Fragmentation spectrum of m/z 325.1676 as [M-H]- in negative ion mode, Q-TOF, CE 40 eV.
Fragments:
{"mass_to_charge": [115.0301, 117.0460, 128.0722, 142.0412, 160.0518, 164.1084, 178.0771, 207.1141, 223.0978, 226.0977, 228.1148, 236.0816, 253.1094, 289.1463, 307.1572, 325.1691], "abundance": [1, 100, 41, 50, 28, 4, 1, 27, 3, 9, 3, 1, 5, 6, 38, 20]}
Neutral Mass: 326.1743
Precursor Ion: C18H21N4O2-
Fragments: 307.1572 C18H19N4O-; 289.1463 C18H17N4-; 253.1094 C14H13N4O-; 226.0977 C13H12N3O-; 207.1141 C11H15N2O2-; 160.0518 C8H6N3O-; 142.0412 C8H4N3-; 117.0460 C7H5N2-
Neutral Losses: H2O (water) to 307.1572, H4O2 (two waters) to 289.1463
Formula: C18H22N4O2
Rdbe: 10
Groups: amide; benzene ring; pyrazole
Smiles: O=C(NC1(C(=O)NCC2CC2)CCCC1)c1cccc2cn[nH]c12
